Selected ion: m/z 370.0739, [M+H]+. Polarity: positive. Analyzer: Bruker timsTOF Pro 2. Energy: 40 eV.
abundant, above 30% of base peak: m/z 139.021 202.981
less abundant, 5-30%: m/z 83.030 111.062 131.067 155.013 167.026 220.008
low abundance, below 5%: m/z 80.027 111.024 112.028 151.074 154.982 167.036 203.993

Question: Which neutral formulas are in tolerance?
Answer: C20H8FN5O2 (+1.1 ppm), C14H15F4NO4S (+2.3 ppm), C15H11N7O3S (+6.0 ppm); 139 CHNOPSFCl formulas within 10 ppm
Question: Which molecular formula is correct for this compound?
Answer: C14H15F4NO4S
Question: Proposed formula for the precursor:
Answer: C14H16F4NO4S+
Question: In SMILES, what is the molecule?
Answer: c1cc(C(=O)O)cc(F)c1S(=O)(=O)NC1CCCCC1C(F)(F)F
